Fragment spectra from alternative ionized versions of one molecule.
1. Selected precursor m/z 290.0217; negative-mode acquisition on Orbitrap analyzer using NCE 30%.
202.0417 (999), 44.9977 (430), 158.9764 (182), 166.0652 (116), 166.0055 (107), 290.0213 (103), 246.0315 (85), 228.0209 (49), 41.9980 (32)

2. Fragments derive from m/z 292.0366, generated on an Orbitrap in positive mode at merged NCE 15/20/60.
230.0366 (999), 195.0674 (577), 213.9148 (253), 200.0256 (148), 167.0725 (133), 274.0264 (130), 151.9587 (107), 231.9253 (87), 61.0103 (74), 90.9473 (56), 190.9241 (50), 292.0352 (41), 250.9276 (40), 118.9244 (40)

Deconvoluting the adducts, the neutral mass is 291.0290 from 290.0217 as [M-H]-, 291.0293 from 292.0366 as [M+H]+.
1. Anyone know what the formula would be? C14H10ClNO4
2. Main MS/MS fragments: from the [M+H]+ precursor, 274.0264 C14H9ClNO3+, 230.0366 C13H9ClNO+, 200.0256 C12H7ClN+, 195.0674 C13H9NO+, 167.0725 C12H9N+
3. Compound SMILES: O=C(O)c1ccccc1Nc1cc(Cl)ccc1C(=O)O
4. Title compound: Lobenzarit
